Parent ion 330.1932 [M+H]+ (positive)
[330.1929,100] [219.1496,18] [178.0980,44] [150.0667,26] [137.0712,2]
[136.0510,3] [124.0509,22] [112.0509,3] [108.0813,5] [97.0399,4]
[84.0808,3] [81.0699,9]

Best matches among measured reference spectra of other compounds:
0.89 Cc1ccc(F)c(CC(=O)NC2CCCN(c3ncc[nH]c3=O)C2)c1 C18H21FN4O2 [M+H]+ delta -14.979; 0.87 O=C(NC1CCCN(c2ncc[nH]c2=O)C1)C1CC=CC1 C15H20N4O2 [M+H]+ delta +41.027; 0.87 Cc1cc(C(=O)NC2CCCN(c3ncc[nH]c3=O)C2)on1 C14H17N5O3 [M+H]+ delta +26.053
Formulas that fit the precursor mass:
C11H29Cl2N7 (-0.7 ppm), C17H23N5O2 (+2.3 ppm), C9H27N7O4S (+4.3 ppm), C14H27N5O2S (-8.0 ppm), C10H28FN7S2 (+8.4 ppm); 27 CHNOPSFCl formulas within 10 ppm
Elemental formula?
C17H23N5O2
Anyone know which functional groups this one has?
amide, nitrile, piperidine
Can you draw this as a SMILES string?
C1C(NC(=O)C2(C#N)CCCCC2)CCCN1c1ncc[nH]c1=O
Molecule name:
1-cyano-N-[1-(3-oxo-3,4-dihydropyrazin-2-yl)piperidin-3-yl]cyclohexane-1-carboxamide
Which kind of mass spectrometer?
Bruker timsTOF Pro 2
CE:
stepped 20/40/60 eV
Collision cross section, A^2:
180.5
